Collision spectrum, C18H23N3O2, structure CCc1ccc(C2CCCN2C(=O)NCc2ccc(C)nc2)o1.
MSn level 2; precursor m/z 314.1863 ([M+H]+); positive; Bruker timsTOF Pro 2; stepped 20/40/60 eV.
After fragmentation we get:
# mass	int	Ion
70.066	3	C4H8N+
106.066	6	C7H8N+
107.073	33	C7H9N+
149.071	100	C8H9N2O+
166.123	7	C10H16NO+
314.187	48	C18H24N3O2+
CCS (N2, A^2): 180.7
